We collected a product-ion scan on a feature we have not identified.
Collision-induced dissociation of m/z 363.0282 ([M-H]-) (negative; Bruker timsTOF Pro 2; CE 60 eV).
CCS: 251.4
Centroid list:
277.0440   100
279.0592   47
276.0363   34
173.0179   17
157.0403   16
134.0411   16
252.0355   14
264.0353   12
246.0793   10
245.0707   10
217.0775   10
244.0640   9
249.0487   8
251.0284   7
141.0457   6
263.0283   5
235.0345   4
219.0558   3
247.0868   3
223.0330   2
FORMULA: C16H13FN2O3S2
GROUPS: sulfone; benzene ring; thiophene; pyrimidine; aryl fluoride
SMILES: O=c1[nH]c(Cc2ccccc2F)nc2sc3c(c12)CCS(=O)(=O)C3
